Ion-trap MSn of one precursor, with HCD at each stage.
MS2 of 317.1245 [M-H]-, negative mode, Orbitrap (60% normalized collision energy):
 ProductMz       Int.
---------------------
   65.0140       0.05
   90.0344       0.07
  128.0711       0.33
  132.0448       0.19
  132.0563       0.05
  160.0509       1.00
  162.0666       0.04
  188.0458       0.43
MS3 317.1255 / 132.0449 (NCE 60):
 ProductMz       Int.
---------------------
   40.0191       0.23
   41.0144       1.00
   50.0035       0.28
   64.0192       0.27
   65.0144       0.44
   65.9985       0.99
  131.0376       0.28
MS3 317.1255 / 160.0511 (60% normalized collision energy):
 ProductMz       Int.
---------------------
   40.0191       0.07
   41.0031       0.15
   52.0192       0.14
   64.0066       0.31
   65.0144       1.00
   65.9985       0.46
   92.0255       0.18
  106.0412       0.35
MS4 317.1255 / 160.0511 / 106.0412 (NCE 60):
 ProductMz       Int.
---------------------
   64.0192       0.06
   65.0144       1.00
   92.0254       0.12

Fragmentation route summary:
C15H17N4O4-, minus C7H11N3O3 gives C8H6NO-
C15H17N4O4-, minus C7H11NO3 gives C8H6N3O-, minus C3H2O gives C5H4N3-
{"formula": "C15H18N4O4", "smiles": "c12cc[nH]n1c(=O)c(CC(=O)N1CCCC(C(=O)O)C1)c(C)n2"}
